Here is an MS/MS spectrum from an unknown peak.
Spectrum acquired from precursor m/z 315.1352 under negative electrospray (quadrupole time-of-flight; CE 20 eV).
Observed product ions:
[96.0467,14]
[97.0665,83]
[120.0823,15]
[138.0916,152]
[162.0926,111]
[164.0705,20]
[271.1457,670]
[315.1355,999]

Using [M-H]-, the arithmetic 315.1352 + 1.0073 gives 316.1425 Da for M.
Even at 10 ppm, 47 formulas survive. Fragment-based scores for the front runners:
C17H20N2O4 +0.5 ppm, 100%
C10H20N8O2S -1.6 ppm, 100%
C14H21FN2O5 -3.1 ppm, 100%
Fragment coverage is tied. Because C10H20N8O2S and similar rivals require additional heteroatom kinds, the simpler C17H20N2O4 is chosen (+0.5 ppm; RDBE 9).
Fragment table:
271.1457 C16H19N2O2-, loss of carbon dioxide (CO2)
162.0926 C10H12NO-, loss of C7H7NO3
138.0916 C8H12NO-, loss of C9H7NO3
Best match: Cc1noc(C)c1CC(C)C(=O)NCc1cccc(C(=O)O)c1 [C17H20N2O4]
